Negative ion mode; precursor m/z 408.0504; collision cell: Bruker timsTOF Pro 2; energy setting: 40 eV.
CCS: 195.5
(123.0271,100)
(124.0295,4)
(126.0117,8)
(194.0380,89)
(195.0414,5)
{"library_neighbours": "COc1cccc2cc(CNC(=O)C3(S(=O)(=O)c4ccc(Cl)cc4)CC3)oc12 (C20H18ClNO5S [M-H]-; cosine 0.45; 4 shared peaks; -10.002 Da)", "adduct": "[M-H]-", "neutral_mass": "409.0573", "formula": "C19H20ClNO3S2", "fragments": "123.0271 C7H7S-", "smiles": "Cc1ccc(SCCNC(=O)C2(S(=O)(=O)c3ccc(Cl)cc3)CC2)cc1", "name": "1-(4-chlorobenzenesulfonyl)-N-{2-[(4-methylphenyl)sulfanyl]ethyl}cyclopropane-1-carboxamide"}
